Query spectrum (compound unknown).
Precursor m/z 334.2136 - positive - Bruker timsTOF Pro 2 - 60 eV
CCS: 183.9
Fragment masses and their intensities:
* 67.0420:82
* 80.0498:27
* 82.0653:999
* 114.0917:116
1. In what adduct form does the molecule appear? [M+H]+
2. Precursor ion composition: C18H28N3O3+
3. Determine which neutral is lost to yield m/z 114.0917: C12H16N2O2
4. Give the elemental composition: C18H27N3O3
5. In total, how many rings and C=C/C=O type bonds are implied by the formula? 7
6. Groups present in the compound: amide; methoxy; tertiary amine; aniline nitrogen; benzene ring; piperazine; pyrrolidine
7. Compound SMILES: O(C)C1CC(C(=O)N2CCN(c3ccccc3OC)CC2)N(C)C1
